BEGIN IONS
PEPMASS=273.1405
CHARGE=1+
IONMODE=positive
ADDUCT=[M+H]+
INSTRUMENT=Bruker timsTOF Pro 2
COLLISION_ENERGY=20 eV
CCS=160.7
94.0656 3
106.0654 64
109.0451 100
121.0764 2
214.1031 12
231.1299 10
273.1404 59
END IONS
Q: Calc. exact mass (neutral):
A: 272.1325
Q: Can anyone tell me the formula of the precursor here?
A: C16H18FN2O+
Q: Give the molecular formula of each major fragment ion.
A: 231.1299 C14H16FN2+; 214.1031 C14H13FN+; 109.0451 C7H6F+; 106.0654 C7H8N+; 94.0656 C6H8N+
Q: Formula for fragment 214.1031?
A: C14H13FN+
Q: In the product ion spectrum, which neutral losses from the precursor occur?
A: C2H2O (ketene) to 231.1299
Q: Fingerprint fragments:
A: 109.0451 = fluorobenzyl
Q: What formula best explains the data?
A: C16H17FN2O
Q: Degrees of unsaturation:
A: 9
Q: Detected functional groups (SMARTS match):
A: amide, benzene ring, pyridine, aryl fluoride
Q: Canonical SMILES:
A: CC(=O)N(CCc1ccccn1)Cc1ccc(F)cc1
